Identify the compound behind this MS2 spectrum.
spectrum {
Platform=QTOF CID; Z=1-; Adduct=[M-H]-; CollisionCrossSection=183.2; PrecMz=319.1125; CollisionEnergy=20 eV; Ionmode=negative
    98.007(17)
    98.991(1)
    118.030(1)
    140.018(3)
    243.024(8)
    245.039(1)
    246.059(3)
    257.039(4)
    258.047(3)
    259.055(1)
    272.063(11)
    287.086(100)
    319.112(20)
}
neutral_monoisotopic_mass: 320.1195. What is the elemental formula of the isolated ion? C16H19N2O3S-. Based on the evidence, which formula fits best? C16H20N2O3S. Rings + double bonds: 8. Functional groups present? amide, methoxy, benzene ring. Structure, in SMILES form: CCOc1ccc(C(COC)NC(=O)c2csnc2C)cc1.
